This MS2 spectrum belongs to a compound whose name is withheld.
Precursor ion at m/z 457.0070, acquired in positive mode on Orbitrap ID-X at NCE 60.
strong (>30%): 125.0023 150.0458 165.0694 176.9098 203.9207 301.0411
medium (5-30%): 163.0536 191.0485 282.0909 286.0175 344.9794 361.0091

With [M+H]+ as the ion type, we get M = 457.0070 - 1.0073 = 455.9997.
The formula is C17H15BrClFN4O3 (-0.6 ppm, RDBE 11).
Interpretation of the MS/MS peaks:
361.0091 C15H11BrFN4O+, loss of C2H5ClO2
203.9207 C6H4BrClN+, loss of C11H12FN3O3
Substructures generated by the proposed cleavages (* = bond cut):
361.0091 *NC(=O)c1cc2c(ncn2C)c(F)c1Nc1ccc(Br)cc1*
203.9207 *Nc1ccc(Br)cc1Cl
The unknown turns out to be Selumetinib; its formula is C17H15BrClFN4O3 and its SMILES is Cn1cnc2c(F)c(Nc3ccc(Br)cc3Cl)c(C(=O)NOCCO)cc21.
